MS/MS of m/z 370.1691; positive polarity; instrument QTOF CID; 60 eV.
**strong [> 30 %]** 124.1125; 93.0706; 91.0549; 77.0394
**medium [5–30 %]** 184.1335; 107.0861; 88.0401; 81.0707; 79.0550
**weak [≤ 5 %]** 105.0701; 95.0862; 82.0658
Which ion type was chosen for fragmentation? [M+H]+
Possible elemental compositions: C18H27NO5S (+2.2 ppm), C14H18F3N9 (-5.2 ppm), C11H24FN7O4S (+6.4 ppm); 59 CHNOPSFCl formulas within 10 ppm
Give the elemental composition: C18H27NO5S
Which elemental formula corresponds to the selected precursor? C18H28NO5S+
Write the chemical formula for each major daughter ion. 124.1125 C8H14N+; 107.0861 C8H11+; 93.0706 C7H9+; 91.0549 C7H7+; 88.0401 C3H6NO2+; 81.0707 C6H9+; 79.0550 C6H7+; 77.0394 C6H5+
Can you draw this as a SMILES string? COC(=O)C1CC2CCCCC2N1C(=O)C1CC12CCS(=O)(=O)CC2
What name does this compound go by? methyl 1-{6,6-dioxo-6lambda6-thiaspiro[2.5]octane-1-carbonyl}-octahydro-1H-indole-2-carboxylate
